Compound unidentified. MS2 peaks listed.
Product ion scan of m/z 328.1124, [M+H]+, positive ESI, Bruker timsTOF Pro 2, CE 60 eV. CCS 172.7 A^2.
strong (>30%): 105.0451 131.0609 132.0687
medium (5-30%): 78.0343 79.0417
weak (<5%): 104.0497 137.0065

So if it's [M+H]+, the molecule itself is 328.1124 - 1.0073 = 327.1051 Da.
Mass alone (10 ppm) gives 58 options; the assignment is C17H17N3O2S, error +3.0 ppm, RDBE 11.
Assign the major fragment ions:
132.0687 C8H8N2+, loss of C9H10NO2S
131.0609 C8H7N2+, loss of C9H11NO2S
Which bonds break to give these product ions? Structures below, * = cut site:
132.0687 *Cc1cn2ccccc2n1
131.0609 *Cc1cn2ccccc2n1
Match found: C17H17N3O2S / c1cc(SCc2cn3ccccc3n2)ccc1C(=O)N(C)OC
